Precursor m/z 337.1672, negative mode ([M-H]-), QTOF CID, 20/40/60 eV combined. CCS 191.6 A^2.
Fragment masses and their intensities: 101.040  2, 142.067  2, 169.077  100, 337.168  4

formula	C19H22N4O2
fragments	169.077 C11H9N2-
groups	lactam; urea; benzene ring; pyridine
smiles	CCN1CCCC(NC(=O)Nc2ccnc(-c3ccccc3)c2)C1=O
